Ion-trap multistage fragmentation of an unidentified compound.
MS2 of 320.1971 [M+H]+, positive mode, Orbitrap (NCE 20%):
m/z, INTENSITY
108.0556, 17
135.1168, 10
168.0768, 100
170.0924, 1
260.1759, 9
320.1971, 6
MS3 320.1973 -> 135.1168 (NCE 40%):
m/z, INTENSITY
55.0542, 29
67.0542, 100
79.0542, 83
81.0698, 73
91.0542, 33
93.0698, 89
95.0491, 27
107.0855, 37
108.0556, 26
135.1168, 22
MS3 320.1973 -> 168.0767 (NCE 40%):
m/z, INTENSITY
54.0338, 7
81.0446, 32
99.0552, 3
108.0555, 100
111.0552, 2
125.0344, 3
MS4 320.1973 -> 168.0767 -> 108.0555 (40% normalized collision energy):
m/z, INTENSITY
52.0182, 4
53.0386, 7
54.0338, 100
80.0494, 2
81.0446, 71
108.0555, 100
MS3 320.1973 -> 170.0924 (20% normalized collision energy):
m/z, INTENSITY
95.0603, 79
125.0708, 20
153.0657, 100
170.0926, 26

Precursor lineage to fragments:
C17H26N3O3+ -(C7H11N3O3)-> C10H15+
C17H26N3O3+ -(C10H16O)-> C7H10N3O2+ -(C2H4O2)-> C5H6N3+
Elemental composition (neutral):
C17H25N3O3
Q: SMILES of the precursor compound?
COC(=O)C1c2cn[nH]c2CN1C(=O)CCC1CCCCCC1
